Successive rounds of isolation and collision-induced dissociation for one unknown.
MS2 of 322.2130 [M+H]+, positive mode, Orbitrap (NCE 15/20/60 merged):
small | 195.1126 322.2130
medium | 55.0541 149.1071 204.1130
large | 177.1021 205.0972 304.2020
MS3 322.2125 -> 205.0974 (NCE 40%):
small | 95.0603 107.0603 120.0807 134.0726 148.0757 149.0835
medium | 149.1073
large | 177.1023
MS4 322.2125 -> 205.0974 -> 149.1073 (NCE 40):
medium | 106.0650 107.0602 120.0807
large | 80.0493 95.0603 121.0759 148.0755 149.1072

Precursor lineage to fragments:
C17H28N3O3+ -(C6H15NO)-> C11H13N2O2+ -(C2O2)-> C9H13N2+
Question: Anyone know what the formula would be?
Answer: C17H27N3O3
Question: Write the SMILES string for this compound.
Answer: c12cc(=O)n(CC(=O)NC(CO)C(C)CC)nc1CCCCC2
